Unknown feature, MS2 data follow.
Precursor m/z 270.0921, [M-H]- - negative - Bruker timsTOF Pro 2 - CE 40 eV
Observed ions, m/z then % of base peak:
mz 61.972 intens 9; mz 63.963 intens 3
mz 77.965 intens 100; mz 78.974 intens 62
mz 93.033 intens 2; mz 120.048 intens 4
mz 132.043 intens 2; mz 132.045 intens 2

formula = C11H17N3O3S
smiles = COc1cccc(N2CCN(S(N)(=O)=O)CC2)c1
